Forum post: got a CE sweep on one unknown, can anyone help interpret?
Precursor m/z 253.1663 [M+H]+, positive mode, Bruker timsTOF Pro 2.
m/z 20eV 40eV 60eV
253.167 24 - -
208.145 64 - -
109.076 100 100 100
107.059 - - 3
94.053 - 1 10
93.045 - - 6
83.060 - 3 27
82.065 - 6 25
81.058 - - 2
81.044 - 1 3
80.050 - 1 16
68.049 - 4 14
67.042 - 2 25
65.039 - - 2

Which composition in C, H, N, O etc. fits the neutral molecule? C12H20N4O2
Compound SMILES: C1(C)OCCN(CCc2cnn(C)c2)C1C(N)=O
Compound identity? (2R,3S)-2-methyl-4-[2-(1-methyl-1H-pyrazol-4-yl)ethyl]morpholine-3-carboxamide
